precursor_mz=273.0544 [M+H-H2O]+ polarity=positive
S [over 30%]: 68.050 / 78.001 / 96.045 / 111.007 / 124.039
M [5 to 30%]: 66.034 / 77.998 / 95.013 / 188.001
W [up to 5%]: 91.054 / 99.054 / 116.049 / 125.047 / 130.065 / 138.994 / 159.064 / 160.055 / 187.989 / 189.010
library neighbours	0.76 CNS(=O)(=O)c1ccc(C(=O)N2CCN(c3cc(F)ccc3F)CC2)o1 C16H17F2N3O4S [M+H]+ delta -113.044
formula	C10H14N2O6S
fragments	188.001 C6H6NO4S+, 124.039 C6H6NO2+, 111.007 C5H3O3+, 96.045 C5H6NO+, 95.013 C5H3O2+, 78.001 CH4NOS+, 77.998 C4NO+, 68.050 C4H6N+
smiles	CNS(=O)(=O)c1ccc(C(=O)NCCCC(=O)O)o1
instrument	Bruker timsTOF Pro 2
collision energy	40 eV
ccs	162.0
